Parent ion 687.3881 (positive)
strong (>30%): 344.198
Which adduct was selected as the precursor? [2M+H]+. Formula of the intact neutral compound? C19H25N3O3. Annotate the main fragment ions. 344.198 C19H26N3O3+. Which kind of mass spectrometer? Bruker timsTOF Pro 2. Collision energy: 20 eV. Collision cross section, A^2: 269.9.
